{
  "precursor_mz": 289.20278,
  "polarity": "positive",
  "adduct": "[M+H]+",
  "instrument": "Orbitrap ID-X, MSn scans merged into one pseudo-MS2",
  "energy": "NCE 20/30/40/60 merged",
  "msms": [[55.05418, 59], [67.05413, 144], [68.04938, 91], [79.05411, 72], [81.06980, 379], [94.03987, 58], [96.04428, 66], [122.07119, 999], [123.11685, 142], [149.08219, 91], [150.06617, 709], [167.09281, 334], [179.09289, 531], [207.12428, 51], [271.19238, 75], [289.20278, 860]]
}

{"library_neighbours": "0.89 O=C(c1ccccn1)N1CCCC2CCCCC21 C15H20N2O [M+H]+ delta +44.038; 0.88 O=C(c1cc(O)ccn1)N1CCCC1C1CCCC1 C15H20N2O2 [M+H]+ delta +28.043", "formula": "C16H24N4O", "precursor_ion": "C16H25N4O+", "fragments": "179.09289 C8H11N4O+, 150.06617 C7H8N3O+, 122.07119 C6H8N3+", "smiles": "O=C(NC1CC1C1CCCCC1)C1CCCn2ncnc21"}
